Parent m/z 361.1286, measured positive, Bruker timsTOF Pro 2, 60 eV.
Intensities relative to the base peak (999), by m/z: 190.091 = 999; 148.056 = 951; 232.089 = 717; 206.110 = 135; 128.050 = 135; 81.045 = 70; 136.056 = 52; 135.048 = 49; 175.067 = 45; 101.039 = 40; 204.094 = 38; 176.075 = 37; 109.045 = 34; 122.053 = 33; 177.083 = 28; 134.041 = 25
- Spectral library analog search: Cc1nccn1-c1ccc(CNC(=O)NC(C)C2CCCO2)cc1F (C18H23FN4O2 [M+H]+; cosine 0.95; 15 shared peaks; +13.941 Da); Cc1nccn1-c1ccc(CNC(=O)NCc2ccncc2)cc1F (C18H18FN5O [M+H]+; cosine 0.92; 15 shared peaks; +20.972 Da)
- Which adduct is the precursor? [M+H]+
- Formula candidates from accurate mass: C15H16F4N4O2 (+1.1 ppm), C19H24Cl2F2 (-2.7 ppm), C9H18F6N4O4 (-5.3 ppm), C13H29O5PS2 (+5.3 ppm), C15H21F5O2S (+8.6 ppm); 101 CHNOPSFCl formulas within 10 ppm
- Identify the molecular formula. C15H16F4N4O2
- Any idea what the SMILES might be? Cc1nccn1-c1ccc(CNC(=O)NCC(O)C(F)(F)F)cc1F
